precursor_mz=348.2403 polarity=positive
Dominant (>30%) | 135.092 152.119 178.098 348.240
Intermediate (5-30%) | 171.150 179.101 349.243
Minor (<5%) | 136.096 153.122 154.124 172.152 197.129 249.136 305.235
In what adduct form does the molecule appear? [M+H]+. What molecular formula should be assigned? C18H29N5O2. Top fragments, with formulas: 197.129 C10H17N2O2+, 178.098 C9H12N3O+, 171.150 C9H19N2O+, 152.119 C8H14N3+, 135.092 C8H11N2+. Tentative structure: O=C(NCCC(=O)N1CCCCCC1)NCc1cn2c(n1)CCCC2. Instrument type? Bruker timsTOF Pro 2. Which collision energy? 20 eV. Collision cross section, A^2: 188.8.
